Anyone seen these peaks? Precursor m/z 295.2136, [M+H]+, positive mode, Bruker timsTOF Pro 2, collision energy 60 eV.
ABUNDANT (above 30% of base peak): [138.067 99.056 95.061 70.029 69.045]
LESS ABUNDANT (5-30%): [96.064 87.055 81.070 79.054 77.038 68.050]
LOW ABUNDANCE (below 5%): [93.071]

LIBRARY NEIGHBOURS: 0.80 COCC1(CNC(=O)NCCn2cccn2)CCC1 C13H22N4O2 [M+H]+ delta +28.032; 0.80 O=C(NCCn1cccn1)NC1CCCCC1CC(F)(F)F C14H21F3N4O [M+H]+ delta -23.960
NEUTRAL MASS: 294.2056
FORMULA: C15H26N4O2
FRAGMENTS: 138.067 C6H8N3O+, 99.056 C4H7N2O+, 95.061 C5H7N2+, 87.055 C3H7N2O+, 81.070 C6H9+, 70.029 C3H4NO+, 69.045 C3H5N2+, 68.050 C4H6N+
NAME: 3-{[(2S,3R)-2-tert-butyloxolan-3-yl]methyl}-1-[2-(1H-pyrazol-1-yl)ethyl]urea
SMILES: C1(C(C)(C)C)OCCC1CNC(=O)NCCn1cccn1
